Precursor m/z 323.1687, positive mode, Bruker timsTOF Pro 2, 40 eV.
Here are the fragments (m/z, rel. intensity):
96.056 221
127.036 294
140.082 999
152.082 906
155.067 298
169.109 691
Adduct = [M+H]+
Neutral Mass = 322.1605
Precursor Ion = C16H21F2N4O+
Fragments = 169.109 C7H13N4O+; 155.067 C9H9F2+; 152.082 C7H10N3O+; 140.082 C6H10N3O+; 96.056 C4H6N3+
Formula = C16H20F2N4O
Rdbe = 8
Groups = secondary amine; benzene ring; aryl fluoride
Smiles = CC(C)(NCc1nnc2n1CCOCC2)c1ccc(F)c(F)c1
